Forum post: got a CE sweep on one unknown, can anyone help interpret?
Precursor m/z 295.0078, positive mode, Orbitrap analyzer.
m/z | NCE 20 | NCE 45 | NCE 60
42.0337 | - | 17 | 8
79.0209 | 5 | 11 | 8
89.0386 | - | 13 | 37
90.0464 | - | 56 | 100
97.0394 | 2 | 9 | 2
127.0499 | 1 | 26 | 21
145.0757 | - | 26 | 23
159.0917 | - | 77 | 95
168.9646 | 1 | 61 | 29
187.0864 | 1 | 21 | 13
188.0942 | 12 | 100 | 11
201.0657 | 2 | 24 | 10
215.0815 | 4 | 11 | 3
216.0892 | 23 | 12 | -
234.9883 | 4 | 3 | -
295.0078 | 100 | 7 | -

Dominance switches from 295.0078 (C12H12BrN2O2+) to 90.0464 (C7H6+) across the collision energy range.
Adduct: [M+H]+
Formula: C12H11BrN2O2
Smiles: Cc1cc(Oc2nccn(C)c2=O)ccc1Br
